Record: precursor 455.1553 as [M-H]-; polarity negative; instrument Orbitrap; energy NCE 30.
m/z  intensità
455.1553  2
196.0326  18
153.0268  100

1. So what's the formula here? C23H22F2N4O4
2. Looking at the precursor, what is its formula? C23H21F2N4O4-
3. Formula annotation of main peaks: 196.0326 C8H4F2N3O-
4. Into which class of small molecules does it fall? Benzene and substituted derivatives / Anilides
5. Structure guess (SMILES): O=C(O)CC1CCC(c2ccc(NC(=O)c3nnc(Nc4ccc(F)c(F)c4)o3)cc2)CC1
